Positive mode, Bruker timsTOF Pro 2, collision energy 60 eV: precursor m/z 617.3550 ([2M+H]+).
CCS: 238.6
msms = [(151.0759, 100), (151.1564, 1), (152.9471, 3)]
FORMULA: C16H24N2O4
SMILES: COC(=O)N1CCC(NCc2ccc(OC)c(OC)c2)CC1
